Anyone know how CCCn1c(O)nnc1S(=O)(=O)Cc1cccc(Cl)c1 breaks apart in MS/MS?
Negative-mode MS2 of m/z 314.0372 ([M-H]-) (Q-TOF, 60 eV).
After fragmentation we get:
Ion m/z               Relative intensity
125.0216              13
125.0168              100
63.9613               24
